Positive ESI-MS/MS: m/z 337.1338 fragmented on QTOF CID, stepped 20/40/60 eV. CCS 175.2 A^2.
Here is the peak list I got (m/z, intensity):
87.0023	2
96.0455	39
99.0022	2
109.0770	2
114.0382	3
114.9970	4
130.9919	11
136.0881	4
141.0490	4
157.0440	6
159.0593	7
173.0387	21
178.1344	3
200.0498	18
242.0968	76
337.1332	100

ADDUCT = [M+H]+
NEUTRAL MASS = 336.1256
PRECURSOR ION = C15H21N4O3S+
FRAGMENTS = 242.0968 C10H16N3O2S+, 157.0440 C6H9N2OS+, 130.9919 C3H3N2O2S+, 114.9970 C3H3N2OS+, 96.0455 C5H6NO+
FORMULA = C15H20N4O3S
RDBE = 8
GROUPS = sulfonamide, pyridine, pyrrolidine, imidazole
SMILES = n1cn(C(C)C)cc1S(=O)(=O)N1CCC(Oc2cccnc2)C1
